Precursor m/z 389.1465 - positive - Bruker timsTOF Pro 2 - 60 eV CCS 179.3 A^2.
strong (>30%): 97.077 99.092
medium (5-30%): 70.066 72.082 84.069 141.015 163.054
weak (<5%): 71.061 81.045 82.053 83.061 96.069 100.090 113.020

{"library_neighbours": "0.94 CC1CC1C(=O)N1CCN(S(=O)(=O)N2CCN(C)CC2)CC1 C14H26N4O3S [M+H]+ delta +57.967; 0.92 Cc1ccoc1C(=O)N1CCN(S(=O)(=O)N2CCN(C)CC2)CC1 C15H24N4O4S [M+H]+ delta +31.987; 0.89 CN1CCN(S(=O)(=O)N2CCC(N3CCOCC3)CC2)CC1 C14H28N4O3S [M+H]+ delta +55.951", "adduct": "[M+H]+", "formula": "C16H22F2N4O3S", "precursor_ion": "C16H23F2N4O3S+", "fragments": "99.092 C5H11N2+; 97.077 C5H9N2+; 84.069 C4H8N2+; 72.082 C4H10N+; 70.066 C4H8N+", "smiles": "CN1CCN(S(=O)(=O)N2CCN(C(=O)c3cc(F)ccc3F)CC2)CC1"}
